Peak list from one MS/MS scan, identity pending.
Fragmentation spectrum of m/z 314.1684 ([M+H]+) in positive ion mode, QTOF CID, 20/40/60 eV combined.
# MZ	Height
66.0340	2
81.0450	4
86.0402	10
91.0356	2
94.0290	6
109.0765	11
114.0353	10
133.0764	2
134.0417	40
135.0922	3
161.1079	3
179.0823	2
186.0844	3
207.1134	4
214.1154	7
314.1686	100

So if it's [M+H]+, the molecule itself is 314.1684 - 1.0073 = 313.1611 Da.
My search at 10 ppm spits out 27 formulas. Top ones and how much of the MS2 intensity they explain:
C10H19N9O3 +0.1 ppm, 80%
C16H25FNO2P +1.4 ppm, 92%
C15H21F2N3O2 +3.0 ppm, 100%
C15H24FN3OS -4.1 ppm, 83%
C18H20FN3O +6.7 ppm, 92%
m/z 207.1134 fits C15H21F2N3O2 (as C11H15N2O2+) and rules out C18H20FN3O.
Going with C15H21F2N3O2 here - most fragments fit it, +3.0 ppm off, RDBE 6.
Here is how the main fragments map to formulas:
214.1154 C10H14F2N3+, loss of C5H8O2
207.1134 C11H15N2O2+, loss of C4H7F2N
135.0922 C8H11N2+, loss of C7H11F2NO2
134.0417 C5H6F2NO+, loss of C10H16N2O
114.0353 C5H5FNO+, loss of C10H17FN2O
109.0765 C6H9N2+, loss of C9H13F2NO2
94.0290 C5H4NO+, loss of C10H18F2N2O
86.0402 C4H5FN+, loss of C11H17FN2O2
81.0450 C4H5N2+, loss of C11H17F2NO2
Pieces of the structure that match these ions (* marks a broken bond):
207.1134 *C(=O)C1CCCOC1c1cnn(CC)c1
134.0417 *C(=O)N1CCC(F)(F)C1
109.0765 *C(*)c1cnn(CC)c1
81.0450 *Cn1cc(*)cn1
Confirmed: CCn1cc(C2OCCCC2C(=O)N2CCC(F)(F)C2)cn1 (C15H21F2N3O2).
